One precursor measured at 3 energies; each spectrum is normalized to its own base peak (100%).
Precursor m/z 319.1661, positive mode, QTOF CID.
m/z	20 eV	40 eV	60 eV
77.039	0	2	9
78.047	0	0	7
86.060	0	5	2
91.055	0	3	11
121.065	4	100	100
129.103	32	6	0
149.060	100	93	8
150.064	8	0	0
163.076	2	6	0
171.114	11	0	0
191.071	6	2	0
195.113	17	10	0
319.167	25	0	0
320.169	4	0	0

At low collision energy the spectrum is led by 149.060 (C9H9O2+); at high energy, 121.065 (C8H9O+) takes over.
How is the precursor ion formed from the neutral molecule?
[M+H]+
Determine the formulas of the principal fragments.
195.113 C10H15N2O2+, 171.114 C8H15N2O2+, 149.060 C9H9O2+, 129.103 C6H13N2O+, 121.065 C8H9O+, 91.055 C7H7+
Molecular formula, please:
C17H22N2O4
Which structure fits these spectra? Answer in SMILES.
COc1ccc2c(c1)OCC2CC(=O)N1CCN(C)C(=O)C1C
